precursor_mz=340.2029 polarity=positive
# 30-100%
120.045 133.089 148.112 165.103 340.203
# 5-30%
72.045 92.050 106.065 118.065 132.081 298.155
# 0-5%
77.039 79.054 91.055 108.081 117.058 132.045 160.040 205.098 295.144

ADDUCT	[M+H]+
CANDIDATE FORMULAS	C20H25N3O2 (+2.8 ppm), C12H30ClN7S (-4.6 ppm), C17H29N3O2S (-7.1 ppm), C17H26F5N (-8.6 ppm), C13H30FN5S2 (+8.7 ppm); 29 CHNOPSFCl formulas within 10 ppm
FORMULA	C20H25N3O2
FRAGMENTS	165.103 C9H13N2O+; 148.112 C10H14N+; 133.089 C9H11N+; 120.045 C7H6NO+; 106.065 C7H8N+
GROUPS	amide, aniline nitrogen, benzene ring
SMILES	CC(C)c1ccccc1NCC(=O)Nc1ccc(C(=O)N(C)C)cc1
INSTRUMENT	Bruker timsTOF Pro 2
COLLISION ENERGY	20/40/60 eV combined
CCS	196.0
